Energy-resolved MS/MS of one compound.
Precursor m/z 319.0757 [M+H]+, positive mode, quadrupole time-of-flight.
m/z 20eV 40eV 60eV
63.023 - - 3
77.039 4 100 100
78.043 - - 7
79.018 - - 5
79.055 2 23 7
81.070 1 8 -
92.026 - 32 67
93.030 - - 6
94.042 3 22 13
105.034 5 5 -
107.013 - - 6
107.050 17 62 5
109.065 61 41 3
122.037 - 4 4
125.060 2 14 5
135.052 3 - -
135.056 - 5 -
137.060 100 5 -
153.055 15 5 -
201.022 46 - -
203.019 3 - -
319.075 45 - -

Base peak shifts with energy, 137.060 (C8H9O2+) first, then 77.039 (C6H5+) at the top of the ramp.
Fragments: 201.022 C8H9O4S+; 137.060 C8H9O2+; 125.060 C7H9O2+; 109.065 C7H9O+; 107.050 C7H7O+; 94.042 C6H6O+; 92.026 C6H4O+; 79.055 C6H7+
Formula: C15H14N2O4S
Smiles: COc1ccc(OC)c(S(=O)(=O)n2cnc3ccccc32)c1
